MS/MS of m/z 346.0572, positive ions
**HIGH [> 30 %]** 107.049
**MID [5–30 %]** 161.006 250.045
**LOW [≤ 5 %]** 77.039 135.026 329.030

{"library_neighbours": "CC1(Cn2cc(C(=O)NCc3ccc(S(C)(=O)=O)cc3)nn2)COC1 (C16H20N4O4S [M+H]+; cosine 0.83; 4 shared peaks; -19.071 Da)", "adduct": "[M+H]+", "formula": "C17H15NO3S2", "groups": "amide; sulfone; benzene ring; thiophene", "smiles": "CS(=O)(=O)c1ccc(CNC(=O)c2csc3ccccc23)cc1", "instrument": "Bruker timsTOF Pro 2", "collision_energy": "40 eV", "ccs": "187.3"}
